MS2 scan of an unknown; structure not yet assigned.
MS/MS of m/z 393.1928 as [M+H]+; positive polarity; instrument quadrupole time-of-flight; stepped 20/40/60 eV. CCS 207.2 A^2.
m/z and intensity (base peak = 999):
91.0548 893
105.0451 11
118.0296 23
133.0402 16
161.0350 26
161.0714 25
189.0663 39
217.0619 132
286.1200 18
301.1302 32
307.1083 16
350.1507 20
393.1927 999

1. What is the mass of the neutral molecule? 392.1848
2. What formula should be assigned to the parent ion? C22H25N4O3+
3. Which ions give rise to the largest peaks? 217.0619 C11H9N2O3+, 189.0663 C10H9N2O2+, 91.0548 C7H7+
4. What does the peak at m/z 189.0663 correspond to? C10H9N2O2+
5. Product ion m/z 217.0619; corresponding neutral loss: C11H16N2
6. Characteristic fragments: 91.0548 = benzyl/tropylium
7. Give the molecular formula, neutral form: C22H24N4O3
8. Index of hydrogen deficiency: 13
9. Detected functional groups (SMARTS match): amide, tertiary amine, benzene ring, piperazine, pyrimidine
10. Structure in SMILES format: CCn1c(=O)[nH]c2cc(C(=O)N3CCN(Cc4ccccc4)CC3)ccc2c1=O
